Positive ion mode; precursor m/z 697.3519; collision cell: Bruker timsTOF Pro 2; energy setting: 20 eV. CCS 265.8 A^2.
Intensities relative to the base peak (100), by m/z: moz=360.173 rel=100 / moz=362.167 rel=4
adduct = [2M+Na]+
neutral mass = 337.1824
formula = C17H27N3O2S
precursor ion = C34H54N6NaO4S2+
